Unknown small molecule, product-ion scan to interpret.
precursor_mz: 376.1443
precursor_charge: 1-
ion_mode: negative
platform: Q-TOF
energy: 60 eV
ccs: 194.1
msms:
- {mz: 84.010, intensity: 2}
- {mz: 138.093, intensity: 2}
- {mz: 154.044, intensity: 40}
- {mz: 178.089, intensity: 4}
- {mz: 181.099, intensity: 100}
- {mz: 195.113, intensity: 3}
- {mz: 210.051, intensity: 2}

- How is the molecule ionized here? [M-H]-
- Monoisotopic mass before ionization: 377.1506
- Mass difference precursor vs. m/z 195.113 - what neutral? C9H8ClNO
- Provide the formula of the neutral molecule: C19H24ClN3O3
- Double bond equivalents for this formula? 9
- What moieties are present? amide; imide; urea; benzene ring; aryl chloride
- Report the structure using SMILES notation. Cc1cc(C)cc(Cl)c1NC(=O)CN1C(=O)NC2(CCC(C)CC2)C1=O
